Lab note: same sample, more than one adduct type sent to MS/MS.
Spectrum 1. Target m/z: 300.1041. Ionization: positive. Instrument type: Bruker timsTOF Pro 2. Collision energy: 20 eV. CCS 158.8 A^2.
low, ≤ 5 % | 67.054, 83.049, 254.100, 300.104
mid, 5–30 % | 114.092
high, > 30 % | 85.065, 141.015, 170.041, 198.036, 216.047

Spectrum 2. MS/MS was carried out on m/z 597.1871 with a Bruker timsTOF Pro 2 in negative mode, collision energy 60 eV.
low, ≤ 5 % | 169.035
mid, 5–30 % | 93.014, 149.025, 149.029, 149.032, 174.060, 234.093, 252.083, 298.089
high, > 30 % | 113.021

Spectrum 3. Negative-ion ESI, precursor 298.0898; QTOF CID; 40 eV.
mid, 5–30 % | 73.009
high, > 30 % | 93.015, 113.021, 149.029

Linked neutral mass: 299.0968 from 300.1041 as [M+H]+; 299.0972 from 597.1871 as [2M-H]-; 299.0971 from 298.0898 as [M-H]-
FORMULA	C14H15F2NO4
FRAGMENTS	from the [M+H]+ precursor, 216.047 C9H8F2NO3+, 198.036 C9H6F2NO2+, 170.041 C8H6F2NO+, 141.015 C7H3F2O+, 85.065 C5H9O+
SMILES	O=C(O)CN(C(=O)c1cc(F)ccc1F)C1CCOCC1
